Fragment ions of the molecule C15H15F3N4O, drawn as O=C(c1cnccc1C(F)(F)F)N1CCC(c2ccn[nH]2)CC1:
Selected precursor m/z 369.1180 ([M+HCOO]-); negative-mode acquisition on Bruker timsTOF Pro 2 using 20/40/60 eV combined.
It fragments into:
> moz = 121.0778; I = 0.04
> moz = 146.0220; I = 0.35; label = C6H3F3N-
> moz = 195.0369; I = 0.03
> moz = 199.0450; I = 0.05
> moz = 213.0293; I = 0.06; label = C9H4F3N2O-
> moz = 235.0952; I = 0.04
> moz = 283.1016; I = 0.04
> moz = 323.1136; I = 1.00; label = C15H14F3N4O-
Collision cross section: 180.4
